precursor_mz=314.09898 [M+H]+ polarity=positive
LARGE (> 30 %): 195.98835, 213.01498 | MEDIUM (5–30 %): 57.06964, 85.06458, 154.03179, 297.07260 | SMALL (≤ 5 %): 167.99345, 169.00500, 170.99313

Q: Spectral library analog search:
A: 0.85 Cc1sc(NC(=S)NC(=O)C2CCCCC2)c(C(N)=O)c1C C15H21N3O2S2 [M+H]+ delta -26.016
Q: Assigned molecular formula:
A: C13H19N3O2S2
Q: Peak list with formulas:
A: 297.07260 C13H17N2O2S2+; 213.01498 C8H9N2OS2+; 195.98835 C8H6NOS2+; 167.99345 C7H6NS2+; 154.03179 C7H8NOS+; 85.06458 C5H9O+; 57.06964 C4H9+
Q: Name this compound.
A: 4,5-dimethyl-2-{[(3-methylbutanoyl)carbamothioyl]amino}thiophene-3-carboxamide
Q: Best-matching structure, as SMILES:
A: Cc1sc(NC(=S)NC(=O)CC(C)C)c(C(N)=O)c1C
Q: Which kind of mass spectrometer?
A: Orbitrap ID-X
Q: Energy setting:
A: stepped or merged NCE 20/30/60
